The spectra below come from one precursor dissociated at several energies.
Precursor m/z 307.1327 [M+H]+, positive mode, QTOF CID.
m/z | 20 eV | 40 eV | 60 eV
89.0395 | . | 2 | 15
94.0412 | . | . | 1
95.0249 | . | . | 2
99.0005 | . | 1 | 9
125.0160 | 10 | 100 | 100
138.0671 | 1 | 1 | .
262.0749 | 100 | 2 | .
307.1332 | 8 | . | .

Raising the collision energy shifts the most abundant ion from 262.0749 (C13H13ClN3O+) to 125.0160 (C7H6Cl+).
Fragments	262.0749 C13H13ClN3O+, 125.0160 C7H6Cl+, 89.0395 C7H5+
Formula	C15H19ClN4O
Smiles	CN(C)CCN(Cc1ccc(Cl)cc1)C(=O)c1cc[nH]n1
